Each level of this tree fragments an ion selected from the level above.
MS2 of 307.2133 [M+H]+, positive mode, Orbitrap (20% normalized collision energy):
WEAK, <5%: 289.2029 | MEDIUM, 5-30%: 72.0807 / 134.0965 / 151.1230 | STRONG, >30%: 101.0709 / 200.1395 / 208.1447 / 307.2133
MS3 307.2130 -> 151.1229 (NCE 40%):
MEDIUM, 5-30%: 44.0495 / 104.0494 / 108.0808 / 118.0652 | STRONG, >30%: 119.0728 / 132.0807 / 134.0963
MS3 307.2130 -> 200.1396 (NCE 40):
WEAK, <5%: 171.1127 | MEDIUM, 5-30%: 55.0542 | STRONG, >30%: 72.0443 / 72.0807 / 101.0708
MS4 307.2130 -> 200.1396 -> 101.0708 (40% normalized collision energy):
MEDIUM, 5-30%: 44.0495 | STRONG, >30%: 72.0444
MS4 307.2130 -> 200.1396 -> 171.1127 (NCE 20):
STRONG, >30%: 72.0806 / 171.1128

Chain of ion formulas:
C16H27N4O2+ -(C7H12N2O2)-> C9H15N2+
C16H27N4O2+ -(C7H9N)-> C9H18N3O2+ -(C5H9NO)-> C4H9N2O+
C16H27N4O2+ -(C7H9N)-> C9H18N3O2+ -(CH3N)-> C8H15N2O2+
1. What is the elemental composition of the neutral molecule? C16H26N4O2
2. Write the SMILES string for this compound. C(CN(C)c1ccccc1)NC(=O)CNC(=O)C(N)C(C)C
